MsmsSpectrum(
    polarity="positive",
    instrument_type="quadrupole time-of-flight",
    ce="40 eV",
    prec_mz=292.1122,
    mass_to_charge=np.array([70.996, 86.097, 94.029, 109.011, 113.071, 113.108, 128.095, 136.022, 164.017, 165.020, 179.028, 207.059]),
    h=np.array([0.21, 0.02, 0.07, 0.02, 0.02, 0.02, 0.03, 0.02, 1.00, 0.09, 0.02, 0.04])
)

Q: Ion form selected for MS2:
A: [M+H]+
Q: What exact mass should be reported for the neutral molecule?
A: 291.1041
Q: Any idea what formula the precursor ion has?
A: C14H18N3O2S+
Q: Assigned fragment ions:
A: 207.059 C10H11N2OS+; 164.017 C8H6NOS+; 94.029 C5H4NO+
Q: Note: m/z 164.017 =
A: C8H6NOS+
Q: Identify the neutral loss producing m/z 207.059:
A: C4H7NO
Q: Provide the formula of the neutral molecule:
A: C14H17N3O2S
Q: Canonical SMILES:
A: CCC1C(=O)NCCN1Cc1csc(-c2ccoc2)n1
